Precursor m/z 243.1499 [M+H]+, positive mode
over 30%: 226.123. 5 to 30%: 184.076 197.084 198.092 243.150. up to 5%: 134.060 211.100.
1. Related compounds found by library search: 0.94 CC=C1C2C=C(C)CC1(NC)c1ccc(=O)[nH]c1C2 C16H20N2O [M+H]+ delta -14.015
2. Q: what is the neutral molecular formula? C15H18N2O
3. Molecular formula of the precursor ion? C15H19N2O+
4. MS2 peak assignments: 226.123 C15H16NO+; 211.100 C14H13NO+; 198.092 C13H12NO+; 197.084 C13H11NO+; 184.076 C12H10NO+
5. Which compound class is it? Quinolones and derivatives
6. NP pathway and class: Alkaloids > Pseudoalkaloids
7. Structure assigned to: Huperzine A
8. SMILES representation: C1(=CC)C2C=C(C)CC1(N)c1ccc(=O)[nH]c1C2
9. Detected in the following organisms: Huperzia serrata, Phlegmariurus varius, among others
10. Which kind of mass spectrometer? Orbitrap ID-X
11. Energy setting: NCE 20
